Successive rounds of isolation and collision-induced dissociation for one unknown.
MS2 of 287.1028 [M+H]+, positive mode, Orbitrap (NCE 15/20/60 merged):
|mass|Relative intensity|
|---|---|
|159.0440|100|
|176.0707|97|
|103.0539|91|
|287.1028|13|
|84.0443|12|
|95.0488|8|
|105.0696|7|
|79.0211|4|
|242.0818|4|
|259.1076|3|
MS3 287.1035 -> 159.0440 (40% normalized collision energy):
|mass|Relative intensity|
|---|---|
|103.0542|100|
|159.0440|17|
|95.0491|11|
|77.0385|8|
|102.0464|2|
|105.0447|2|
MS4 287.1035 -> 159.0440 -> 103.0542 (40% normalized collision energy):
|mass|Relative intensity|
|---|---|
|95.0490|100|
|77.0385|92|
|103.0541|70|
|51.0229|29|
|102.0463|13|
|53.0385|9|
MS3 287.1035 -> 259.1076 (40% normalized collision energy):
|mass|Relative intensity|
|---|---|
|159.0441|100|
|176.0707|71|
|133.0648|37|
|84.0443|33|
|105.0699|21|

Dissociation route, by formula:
C15H15N2O4+ -(C5H8N2O2)-> C10H7O2+ -(C2O2)-> C8H7+
C15H15N2O4+ -(CO)-> C14H15N2O3+
{"formula": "C15H14N2O4", "smiles": "Cc1ccc2oc(C(=O)NC3CCC(=O)NC3=O)cc2c1"}
